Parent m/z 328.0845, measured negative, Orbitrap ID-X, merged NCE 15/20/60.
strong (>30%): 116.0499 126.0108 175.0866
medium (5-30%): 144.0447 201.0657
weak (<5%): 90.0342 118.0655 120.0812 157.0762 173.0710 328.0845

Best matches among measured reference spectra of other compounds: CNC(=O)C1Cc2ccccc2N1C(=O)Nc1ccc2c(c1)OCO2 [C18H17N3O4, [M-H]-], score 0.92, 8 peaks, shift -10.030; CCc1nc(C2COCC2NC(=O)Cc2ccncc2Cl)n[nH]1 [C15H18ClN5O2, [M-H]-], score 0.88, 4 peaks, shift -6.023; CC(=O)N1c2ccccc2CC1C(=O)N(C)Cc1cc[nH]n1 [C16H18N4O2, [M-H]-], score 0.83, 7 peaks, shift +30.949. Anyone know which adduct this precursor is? [M-H]-. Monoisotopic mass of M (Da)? 329.0931. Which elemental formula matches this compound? C17H16ClN3O2. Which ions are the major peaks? 201.0657 C11H9N2O2-, 175.0866 C10H11N2O-, 157.0762 C10H9N2-, 144.0447 C9H6NO-, 126.0108 C6H5ClN-, 118.0655 C8H8N-, 116.0499 C8H6N-. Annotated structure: CNC(=O)C1Cc2ccccc2N1C(=O)Nc1ccccc1Cl.
